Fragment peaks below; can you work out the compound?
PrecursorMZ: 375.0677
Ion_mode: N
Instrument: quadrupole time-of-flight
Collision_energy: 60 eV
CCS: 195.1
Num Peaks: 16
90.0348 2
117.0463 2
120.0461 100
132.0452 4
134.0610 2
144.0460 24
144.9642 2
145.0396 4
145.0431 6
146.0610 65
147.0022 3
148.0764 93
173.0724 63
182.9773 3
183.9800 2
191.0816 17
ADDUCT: [M-H]-
FORMULA: C19H18Cl2N2O2
SMILES: O=C(NC1CCc2c1ccc(Cl)c2Cl)c1cc2c([nH]c1=O)CCCC2
